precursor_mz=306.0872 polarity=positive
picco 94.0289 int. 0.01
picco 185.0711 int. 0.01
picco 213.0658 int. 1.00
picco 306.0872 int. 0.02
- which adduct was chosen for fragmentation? [M+H]+
- Mass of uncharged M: 305.0800
- Which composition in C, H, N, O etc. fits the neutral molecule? C17H11N3O3
- Identify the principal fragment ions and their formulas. 213.0658 C12H9N2O2+
- What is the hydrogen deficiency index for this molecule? 14
- SMILES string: O=c1c2ccccc2nc(-c2ccco2)n1N=Cc1ccco1
- MS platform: Orbitrap ID-X
- Energy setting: NCE 30
